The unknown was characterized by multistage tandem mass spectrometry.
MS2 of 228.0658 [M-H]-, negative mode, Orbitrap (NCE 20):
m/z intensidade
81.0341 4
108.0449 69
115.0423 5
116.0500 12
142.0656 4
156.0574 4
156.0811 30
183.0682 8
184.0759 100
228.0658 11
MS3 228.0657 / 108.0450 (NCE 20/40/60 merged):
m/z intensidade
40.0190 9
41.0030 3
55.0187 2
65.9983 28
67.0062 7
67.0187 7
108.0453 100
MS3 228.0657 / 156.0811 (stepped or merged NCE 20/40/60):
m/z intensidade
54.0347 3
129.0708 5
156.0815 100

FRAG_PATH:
C13H10NO3-, minus C7H4O2 gives C6H6NO-
C13H10NO3-, minus C2O3 gives C11H10N-
Question: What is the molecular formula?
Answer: C13H11NO3
Question: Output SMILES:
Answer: O=C(O)c1c(-c2ccccc2)noc1C1CC1
